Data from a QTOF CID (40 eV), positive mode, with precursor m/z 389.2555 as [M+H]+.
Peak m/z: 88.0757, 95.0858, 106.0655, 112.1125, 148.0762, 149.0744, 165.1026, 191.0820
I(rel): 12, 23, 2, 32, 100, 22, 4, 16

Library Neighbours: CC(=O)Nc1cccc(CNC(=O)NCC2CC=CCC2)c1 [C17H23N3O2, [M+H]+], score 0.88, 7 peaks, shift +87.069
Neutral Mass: 388.2474
Formula: C21H32N4O3
Fragments: 191.0820 C10H11N2O2+; 148.0762 C9H10NO+; 112.1125 C7H14N+; 95.0858 C7H11+; 88.0757 C4H10NO+
Smiles: CC(=O)Nc1cccc(CNC(=O)NCC2(N3CCOCC3)CCCCC2)c1
Name: N-(3-{[({[1-(morpholin-4-yl)cyclohexyl]methyl}carbamoyl)amino]methyl}phenyl)acetamide
